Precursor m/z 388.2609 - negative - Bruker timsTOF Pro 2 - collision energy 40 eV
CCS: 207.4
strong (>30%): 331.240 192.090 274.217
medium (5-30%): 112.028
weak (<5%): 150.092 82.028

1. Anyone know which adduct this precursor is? [M-H]-
2. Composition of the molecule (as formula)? C22H35N3O3
3. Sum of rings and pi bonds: 7
4. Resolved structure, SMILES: CCc1cc(C(=O)N(CC(=O)NC)CC2CCC(C(C)C)CC2)cn(C)c1=O
